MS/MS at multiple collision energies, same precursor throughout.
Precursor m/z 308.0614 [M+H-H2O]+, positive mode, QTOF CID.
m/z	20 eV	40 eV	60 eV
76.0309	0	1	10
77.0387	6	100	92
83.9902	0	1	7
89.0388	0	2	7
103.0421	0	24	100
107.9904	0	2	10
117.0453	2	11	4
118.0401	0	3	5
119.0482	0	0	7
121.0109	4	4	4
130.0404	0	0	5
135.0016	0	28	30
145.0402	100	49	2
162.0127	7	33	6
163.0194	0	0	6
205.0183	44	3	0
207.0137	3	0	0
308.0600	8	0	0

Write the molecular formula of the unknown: C14H16ClN3O2S
Report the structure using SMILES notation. C1CCN(S(=O)(=O)c2cnn(C)c2)c2cc(Cl)ccc2C1
